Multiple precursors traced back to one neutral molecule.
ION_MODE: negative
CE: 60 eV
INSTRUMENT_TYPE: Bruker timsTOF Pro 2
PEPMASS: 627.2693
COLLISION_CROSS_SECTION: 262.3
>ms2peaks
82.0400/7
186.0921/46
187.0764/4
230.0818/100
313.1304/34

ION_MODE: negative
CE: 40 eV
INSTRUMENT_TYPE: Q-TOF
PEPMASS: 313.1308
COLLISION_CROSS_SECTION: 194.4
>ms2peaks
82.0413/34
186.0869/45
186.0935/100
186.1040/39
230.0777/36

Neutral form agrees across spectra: 314.1383 from 627.2693 as [2M-H]-; 314.1381 from 313.1308 as [M-H]-.
1. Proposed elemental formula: C16H18N4O3
2. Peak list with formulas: from the [M-H]- precursor, 186.0935 C12H12NO-, 82.0413 C3H4N3-
3. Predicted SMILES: Cn1nncc1C(=O)NCC1CCCc2ccc(C(=O)O)cc21
4. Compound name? 8-{[(1-methyl-1H-1,2,3-triazol-5-yl)formamido]methyl}-5,6,7,8-tetrahydronaphthalene-2-carboxylic acid
